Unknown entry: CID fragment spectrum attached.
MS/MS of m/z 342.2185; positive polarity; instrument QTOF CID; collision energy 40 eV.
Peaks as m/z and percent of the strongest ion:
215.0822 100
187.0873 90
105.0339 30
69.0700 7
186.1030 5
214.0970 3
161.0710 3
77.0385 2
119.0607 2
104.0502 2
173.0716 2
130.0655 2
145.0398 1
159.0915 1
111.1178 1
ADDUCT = [M+H]+
FORMULA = C20H27N3O2
SMILES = O=C(CCCc1nnc(-c2ccccc2)o1)NC1CCCCCCC1
